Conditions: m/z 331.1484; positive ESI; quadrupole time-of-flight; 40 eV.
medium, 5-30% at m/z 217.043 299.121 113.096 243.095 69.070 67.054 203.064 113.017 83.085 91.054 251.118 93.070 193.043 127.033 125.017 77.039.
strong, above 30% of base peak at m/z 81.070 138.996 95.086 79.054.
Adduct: [M+H]+
Formula: C18H22N2O2S
Smiles: C=CC(C)(CCOC)C(=O)Nc1nc(Cc2ccccc2)cs1
